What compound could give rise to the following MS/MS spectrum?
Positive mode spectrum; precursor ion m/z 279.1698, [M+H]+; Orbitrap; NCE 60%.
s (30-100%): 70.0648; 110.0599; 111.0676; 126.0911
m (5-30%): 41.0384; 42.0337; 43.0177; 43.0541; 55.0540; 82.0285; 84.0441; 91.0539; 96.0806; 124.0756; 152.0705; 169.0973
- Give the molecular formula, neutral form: C15H22N2O3
- Output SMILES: C1(C2OCCC2NC(=O)c2oc(C(C)C)nc2C)CC1
